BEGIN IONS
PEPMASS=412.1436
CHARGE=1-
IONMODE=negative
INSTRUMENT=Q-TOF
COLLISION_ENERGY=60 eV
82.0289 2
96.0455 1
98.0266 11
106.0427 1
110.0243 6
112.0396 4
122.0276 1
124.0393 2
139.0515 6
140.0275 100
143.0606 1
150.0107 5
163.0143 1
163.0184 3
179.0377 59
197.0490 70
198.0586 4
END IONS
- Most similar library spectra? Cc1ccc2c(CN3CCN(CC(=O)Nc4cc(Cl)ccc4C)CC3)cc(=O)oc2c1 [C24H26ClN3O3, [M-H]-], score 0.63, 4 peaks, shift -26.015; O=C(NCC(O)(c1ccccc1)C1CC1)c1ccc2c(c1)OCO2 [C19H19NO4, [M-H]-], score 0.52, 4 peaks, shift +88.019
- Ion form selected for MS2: [M-H]-
- Monoisotopic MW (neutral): 413.1506
- Empirical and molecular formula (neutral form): C22H24ClN3O3
- DBE: 12
- Connectivity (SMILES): Cc1c(Cl)cccc1NC(=O)CNC(=O)C1CC(=O)N(CCc2ccccc2)C1
